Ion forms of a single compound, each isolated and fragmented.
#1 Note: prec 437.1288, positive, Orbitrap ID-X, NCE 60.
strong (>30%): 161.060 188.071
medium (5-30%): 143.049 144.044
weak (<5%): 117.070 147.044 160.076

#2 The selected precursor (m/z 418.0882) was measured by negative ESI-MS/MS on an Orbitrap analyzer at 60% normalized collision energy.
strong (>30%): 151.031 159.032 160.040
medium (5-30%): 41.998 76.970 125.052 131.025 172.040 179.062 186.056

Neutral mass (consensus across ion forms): 419.0950 from 437.1288 as [M+NH4]+; 419.0955 from 418.0882 as [M-H]-
1. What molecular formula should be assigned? C19H18FN3O5S
2. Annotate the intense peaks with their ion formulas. from the [M-H]- precursor, 131.025 C7H3N2O-, 125.052 C6H6FN2-, 76.970 CHO2S-, 41.998 CNO-
3. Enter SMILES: Cc1ccc2c(c1)C(=O)N(C(C)C(=O)Nc1ccc(F)c(NS(C)(=O)=O)c1)C2=O
